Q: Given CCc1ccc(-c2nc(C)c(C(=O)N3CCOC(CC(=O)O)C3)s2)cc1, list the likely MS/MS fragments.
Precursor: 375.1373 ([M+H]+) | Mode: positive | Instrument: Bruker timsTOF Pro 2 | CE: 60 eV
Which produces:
strong (>30%): 132.082 149.043
medium (5-30%): 117.058 134.019 161.043 202.069 [C12H12NS+] 204.085 [C12H14NS+] 230.064 [C13H12NOS+]
weak (<5%): 70.996 174.038 [C10H8NS+] 188.053 [C11H10NS+] 189.061 [C11H11NS+]
